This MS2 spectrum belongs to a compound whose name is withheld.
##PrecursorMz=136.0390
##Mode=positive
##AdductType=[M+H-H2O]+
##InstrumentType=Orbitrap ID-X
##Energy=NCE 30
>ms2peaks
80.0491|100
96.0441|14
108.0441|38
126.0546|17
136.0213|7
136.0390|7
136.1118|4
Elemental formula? C7H7NO3. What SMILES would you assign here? O=C(O)Cn1ccccc1=O.
